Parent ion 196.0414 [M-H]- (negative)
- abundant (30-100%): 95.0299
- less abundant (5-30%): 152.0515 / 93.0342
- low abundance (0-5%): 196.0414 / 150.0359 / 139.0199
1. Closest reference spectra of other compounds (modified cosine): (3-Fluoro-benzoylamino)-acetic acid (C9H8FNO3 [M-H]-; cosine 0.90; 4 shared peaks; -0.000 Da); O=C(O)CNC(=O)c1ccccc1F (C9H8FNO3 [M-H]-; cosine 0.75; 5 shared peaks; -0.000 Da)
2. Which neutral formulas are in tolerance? C6H13Cl2N3 (+0.1 ppm), C9H8FNO3 (-0.7 ppm), C5H7N7S (+1.6 ppm), C4H9ClFN5O (+3.6 ppm); 5 CHNOPSFCl formulas within 5 ppm
3. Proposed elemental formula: C9H8FNO3
4. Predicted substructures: carboxylic acid; amide; benzene ring; aryl fluoride
5. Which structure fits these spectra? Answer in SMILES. O=C(O)CNC(=O)c1ccc(F)cc1
6. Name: p-Fluorohippuric acid
7. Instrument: Orbitrap ID-X
8. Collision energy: NCE 30
